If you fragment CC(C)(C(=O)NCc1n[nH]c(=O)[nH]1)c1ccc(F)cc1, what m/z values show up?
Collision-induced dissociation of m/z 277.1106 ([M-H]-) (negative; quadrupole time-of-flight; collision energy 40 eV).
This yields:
96.020 265 C3H2N3O-
111.031 106 C3H3N4O-
139.026 999 C4H3N4O2-
139.031 155
277.110 449 C13H14FN4O2-
CCS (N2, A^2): 169.3
